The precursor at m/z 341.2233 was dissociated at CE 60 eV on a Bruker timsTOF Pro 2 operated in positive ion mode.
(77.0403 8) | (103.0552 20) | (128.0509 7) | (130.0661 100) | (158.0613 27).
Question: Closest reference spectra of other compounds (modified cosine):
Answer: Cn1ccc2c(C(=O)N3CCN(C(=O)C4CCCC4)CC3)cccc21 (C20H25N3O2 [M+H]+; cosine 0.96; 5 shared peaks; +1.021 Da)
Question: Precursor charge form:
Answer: [M+H]+
Question: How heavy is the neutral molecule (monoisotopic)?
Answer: 340.2151
Question: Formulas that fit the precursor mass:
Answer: C15H34Cl2N4 (-0.1 ppm), C14H28N8S (+0.8 ppm), C21H28N2O2 (+2.8 ppm), C18H32ClF3 (+4.6 ppm), C10H28N8O5 (-6.6 ppm); 30 CHNOPSFCl formulas within 10 ppm
Question: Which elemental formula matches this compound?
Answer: C21H28N2O2
Question: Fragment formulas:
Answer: 158.0613 C10H8NO+; 130.0661 C9H8N+; 128.0509 C9H6N+; 77.0403 C6H5+
Question: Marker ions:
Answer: 77.0403 = phenyl
Question: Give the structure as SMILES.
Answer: Cn1ccc2c(C(=O)N3CCC(OC4CCCCC4)CC3)cccc21
